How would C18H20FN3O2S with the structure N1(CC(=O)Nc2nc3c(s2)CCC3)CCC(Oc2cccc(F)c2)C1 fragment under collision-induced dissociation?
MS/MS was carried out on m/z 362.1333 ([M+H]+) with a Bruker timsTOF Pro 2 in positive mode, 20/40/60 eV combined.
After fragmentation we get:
+++ [> 30 %]: 194.098 [C11H13FNO+],362.134 [C18H21FN3O2S+]. ++ [5–30 %]: 82.066 [C5H8N+],83.074 [C5H9N+]. + [≤ 5 %]: 109.045 [C7H6F+].
